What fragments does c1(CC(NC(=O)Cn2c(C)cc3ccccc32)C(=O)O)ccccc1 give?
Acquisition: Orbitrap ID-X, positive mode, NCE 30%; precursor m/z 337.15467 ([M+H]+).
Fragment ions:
High (> 30 %) at m/z 144.08061 [C10H10N+].
Mid (5–30 %) at m/z 149.07086 250.08611.
Low (≤ 5 %) at m/z 96.08064 291.14926 [C19H19N2O+] 337.15476 [C20H21N2O3+].
